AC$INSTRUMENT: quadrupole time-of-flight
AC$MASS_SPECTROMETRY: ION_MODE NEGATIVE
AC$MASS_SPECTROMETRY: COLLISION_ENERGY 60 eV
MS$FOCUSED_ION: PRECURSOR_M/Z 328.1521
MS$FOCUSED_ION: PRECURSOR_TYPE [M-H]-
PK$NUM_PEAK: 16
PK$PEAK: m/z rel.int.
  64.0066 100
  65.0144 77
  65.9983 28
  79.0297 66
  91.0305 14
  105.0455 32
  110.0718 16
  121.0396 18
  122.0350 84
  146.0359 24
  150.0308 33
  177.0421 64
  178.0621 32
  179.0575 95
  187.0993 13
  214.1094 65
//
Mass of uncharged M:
329.1600
What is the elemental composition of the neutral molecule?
C15H19N7O2
Annotated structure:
CCc1nc2n(n1)CC(Nc1c(C#N)c(=O)n(C)c(=O)n1C)CC2
